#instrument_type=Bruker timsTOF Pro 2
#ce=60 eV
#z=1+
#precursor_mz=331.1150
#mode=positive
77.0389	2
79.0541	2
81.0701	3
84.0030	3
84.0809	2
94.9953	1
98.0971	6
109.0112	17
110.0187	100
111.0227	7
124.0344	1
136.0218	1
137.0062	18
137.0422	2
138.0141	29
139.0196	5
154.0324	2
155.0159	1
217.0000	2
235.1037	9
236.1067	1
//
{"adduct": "[M+H]+", "formula": "C14H22N2O3S2", "groups": "amide, primary amine, piperidine, thiophene", "smiles": "C1CCCC(CN)N1C(=O)c1cc(CS(C)(=O)=O)c(C)s1"}
